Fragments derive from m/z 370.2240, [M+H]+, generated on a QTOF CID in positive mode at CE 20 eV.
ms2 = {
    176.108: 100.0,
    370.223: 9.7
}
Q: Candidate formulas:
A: C20H27N5O2 (+0.7 ppm), C16H32FNO7 (+1.2 ppm), C18H32N3O3P (-3.8 ppm), C16H35NO6S (-4.8 ppm); 33 CHNOPSFCl formulas within 10 ppm
Q: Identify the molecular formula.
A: C20H27N5O2
Q: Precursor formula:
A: C20H28N5O2+
Q: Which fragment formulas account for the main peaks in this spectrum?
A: 176.108 C11H14NO+
Q: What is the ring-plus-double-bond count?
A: 10
Q: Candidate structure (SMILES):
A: NC(=O)c1cnn2c1CC(CNCc1ccccc1N1CCOCC1)CC2
